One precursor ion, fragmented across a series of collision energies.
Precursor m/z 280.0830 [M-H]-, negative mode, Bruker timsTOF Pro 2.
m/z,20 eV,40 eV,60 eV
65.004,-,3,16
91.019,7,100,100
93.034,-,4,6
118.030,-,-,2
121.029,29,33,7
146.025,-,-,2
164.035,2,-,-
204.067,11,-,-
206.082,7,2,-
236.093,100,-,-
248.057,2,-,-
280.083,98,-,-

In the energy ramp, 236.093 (C12H14NO4-) starts as the base peak and 91.019 (C6H3O-) ends as it.
For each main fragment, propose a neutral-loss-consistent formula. 236.093 C12H14NO4-; 204.067 C11H10NO3-; 121.029 C7H5O2-; 91.019 C6H3O-; 65.004 C4HO-. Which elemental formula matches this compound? C13H15NO6. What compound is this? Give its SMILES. COCCC(NC(=O)c1ccc2c(c1)OCO2)C(=O)O.
